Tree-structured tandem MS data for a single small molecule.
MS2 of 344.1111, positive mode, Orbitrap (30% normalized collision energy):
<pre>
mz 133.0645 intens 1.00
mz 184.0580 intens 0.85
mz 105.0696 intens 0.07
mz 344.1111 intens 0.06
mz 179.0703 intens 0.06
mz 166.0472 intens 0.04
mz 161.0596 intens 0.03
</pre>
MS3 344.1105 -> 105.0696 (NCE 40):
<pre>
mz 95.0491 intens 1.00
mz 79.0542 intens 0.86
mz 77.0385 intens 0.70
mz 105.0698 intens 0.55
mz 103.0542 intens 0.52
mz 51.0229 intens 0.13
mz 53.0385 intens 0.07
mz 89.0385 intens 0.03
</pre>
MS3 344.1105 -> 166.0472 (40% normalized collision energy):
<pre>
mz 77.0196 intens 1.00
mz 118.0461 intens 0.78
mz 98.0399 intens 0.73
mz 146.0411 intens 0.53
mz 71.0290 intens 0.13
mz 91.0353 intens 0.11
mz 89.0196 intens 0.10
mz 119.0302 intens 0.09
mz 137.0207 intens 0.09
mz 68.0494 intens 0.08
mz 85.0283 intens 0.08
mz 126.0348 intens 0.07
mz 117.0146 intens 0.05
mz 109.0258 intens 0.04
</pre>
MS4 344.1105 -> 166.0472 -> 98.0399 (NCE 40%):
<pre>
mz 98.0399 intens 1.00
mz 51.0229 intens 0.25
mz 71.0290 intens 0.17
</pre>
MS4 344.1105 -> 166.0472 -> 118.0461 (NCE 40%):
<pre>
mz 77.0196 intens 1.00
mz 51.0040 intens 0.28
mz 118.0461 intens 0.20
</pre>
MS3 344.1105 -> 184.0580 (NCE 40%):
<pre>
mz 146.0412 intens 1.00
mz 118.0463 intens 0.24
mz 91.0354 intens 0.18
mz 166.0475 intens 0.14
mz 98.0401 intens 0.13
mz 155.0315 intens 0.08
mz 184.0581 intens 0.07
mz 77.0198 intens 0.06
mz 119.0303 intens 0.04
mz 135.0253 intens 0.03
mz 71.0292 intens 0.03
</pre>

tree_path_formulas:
C16H17F3NO4+ -(C8H8F3NO4)-> C8H9+
C16H17F3NO4+ -(C10H10O3)-> C6H7F3NO+ -(CHFO)-> C5H6F2N+
C16H17F3NO4+ -(C10H8O2)-> C6H9F3NO2+
- Which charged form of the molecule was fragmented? [M+H]+
- State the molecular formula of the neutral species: C16H16F3NO4
- Translate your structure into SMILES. O=C(C1COc2ccccc2C1)N1CCC(C(=O)O)(C(F)(F)F)C1
